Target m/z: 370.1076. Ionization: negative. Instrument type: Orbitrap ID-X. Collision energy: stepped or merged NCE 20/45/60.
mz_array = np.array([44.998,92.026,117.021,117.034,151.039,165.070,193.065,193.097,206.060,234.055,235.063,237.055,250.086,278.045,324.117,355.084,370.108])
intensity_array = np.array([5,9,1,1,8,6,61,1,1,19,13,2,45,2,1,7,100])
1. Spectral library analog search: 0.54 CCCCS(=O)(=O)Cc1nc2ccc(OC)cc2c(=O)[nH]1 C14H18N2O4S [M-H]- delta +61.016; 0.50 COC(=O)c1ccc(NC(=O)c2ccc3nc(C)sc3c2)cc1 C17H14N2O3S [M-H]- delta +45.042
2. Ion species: [M-H]-
3. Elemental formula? C23H17NO4
4. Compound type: Phenylpropanoids and polyketides / Isoflavonoids
5. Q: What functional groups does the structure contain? amide; methoxy; benzene ring
6. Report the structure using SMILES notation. COc1cccc(C(=O)Nc2oc3ccccc3c(=O)c2-c2ccccc2)c1
